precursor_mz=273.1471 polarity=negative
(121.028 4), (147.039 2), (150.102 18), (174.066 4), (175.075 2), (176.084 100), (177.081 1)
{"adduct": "[M-H]-", "formula": "C13H18N6O", "fragments": "176.084 C9H10N3O-, 174.066 C9H8N3O-, 150.102 C8H12N3-", "rdbe": "8", "smiles": "Cn1ccc(NC(=O)Nc2cc(C3CCCC3)[nH]n2)n1", "instrument": "Bruker timsTOF Pro 2", "collision_energy": "40 eV", "ccs": "174.2"}
